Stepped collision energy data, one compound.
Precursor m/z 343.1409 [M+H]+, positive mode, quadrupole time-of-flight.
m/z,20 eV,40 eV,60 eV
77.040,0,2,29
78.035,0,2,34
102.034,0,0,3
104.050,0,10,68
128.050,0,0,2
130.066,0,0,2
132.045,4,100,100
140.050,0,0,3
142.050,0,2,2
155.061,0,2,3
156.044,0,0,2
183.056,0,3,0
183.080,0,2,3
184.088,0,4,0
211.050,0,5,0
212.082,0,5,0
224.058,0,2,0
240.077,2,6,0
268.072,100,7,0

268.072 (C14H10N3O3+) dominates at low energy and 132.045 (C8H6NO+) at high energy.
- Determine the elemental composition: C17H18N4O4
- Structure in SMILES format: C(CO)CNC(=O)c1ccc(NCc2nc(-c3ccoc3)no2)cc1
